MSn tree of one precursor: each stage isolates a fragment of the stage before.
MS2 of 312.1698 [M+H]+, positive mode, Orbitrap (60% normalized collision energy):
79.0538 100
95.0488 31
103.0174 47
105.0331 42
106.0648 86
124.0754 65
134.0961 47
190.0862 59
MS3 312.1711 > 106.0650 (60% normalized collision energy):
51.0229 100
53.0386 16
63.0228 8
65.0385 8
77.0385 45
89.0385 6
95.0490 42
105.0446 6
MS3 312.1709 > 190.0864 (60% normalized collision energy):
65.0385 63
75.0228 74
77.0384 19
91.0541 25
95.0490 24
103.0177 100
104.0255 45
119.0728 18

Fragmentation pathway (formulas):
C18H22N3O2+ -(C11H14N2O2)-> C7H8N+
C18H22N3O2+ -(C7H10N2)-> C11H12NO2+
formula: C18H21N3O2
smiles: Cc1cc(C)nc(NC(=O)c2ccc(C(=O)NC(C)C)cc2)c1
